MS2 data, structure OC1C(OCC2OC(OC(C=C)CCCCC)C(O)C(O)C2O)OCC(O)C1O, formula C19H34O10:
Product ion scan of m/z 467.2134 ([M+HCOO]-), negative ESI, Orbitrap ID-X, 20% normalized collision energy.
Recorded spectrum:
mz,intensity,formula
44.998,93,CHO2-
71.014,44,C3H3O2-
89.024,30,C3H5O3-
101.025,39,C4H5O3-
113.025,28,C5H5O3-
161.046,136,C6H9O5-
289.164,999,
421.206,992,
